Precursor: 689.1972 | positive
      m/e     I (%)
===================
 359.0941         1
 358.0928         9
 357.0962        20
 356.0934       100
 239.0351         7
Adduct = [2M+Na]+
Formula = C17H19NO4S
Precursor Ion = C34H38N2NaO8S2+
Smiles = c1cccc2c1CCN2S(=O)(=O)c1cc(OC)c(C)cc1OC
Instrument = Bruker timsTOF Pro 2
Collision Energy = 40 eV
Ccs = 253.2
